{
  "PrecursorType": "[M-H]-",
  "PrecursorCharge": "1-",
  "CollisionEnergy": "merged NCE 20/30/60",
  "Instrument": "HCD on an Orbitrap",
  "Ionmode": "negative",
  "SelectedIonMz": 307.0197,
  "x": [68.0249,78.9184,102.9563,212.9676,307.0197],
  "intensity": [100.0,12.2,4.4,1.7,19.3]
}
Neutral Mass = 308.0273
Precursor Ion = C12H12BrN4O-
Fragments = 78.9184 Br-; 68.0249 C2H2N3-
Diagnostic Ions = 78.9184 = bromide
Formula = C12H13BrN4O
Rdbe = 8
Groups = amide; benzene ring; aryl bromide
Smiles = c1ccc(C(=O)NCC(C)n2cncn2)cc1Br
Name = 3-Bromo-N-(2-[1,2,4]triazol-1-yl-propyl)-benzamide
